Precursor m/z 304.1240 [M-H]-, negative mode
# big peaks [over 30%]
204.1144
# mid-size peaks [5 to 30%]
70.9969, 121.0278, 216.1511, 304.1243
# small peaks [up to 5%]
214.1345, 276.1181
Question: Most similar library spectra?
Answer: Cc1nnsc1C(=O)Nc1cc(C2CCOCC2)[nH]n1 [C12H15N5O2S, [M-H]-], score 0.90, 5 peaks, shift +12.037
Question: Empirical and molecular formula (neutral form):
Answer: C14H19N5OS
Question: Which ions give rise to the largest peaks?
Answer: 204.1144 C11H14N3O-, 121.0278 C5H3N3O-
Question: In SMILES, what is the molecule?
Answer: Cc1nnsc1C(=O)Nc1cc(CC2CCCCC2)n[nH]1
Question: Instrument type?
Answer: Bruker timsTOF Pro 2
Question: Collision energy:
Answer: stepped 20/40/60 eV
Question: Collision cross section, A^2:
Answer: 179.4
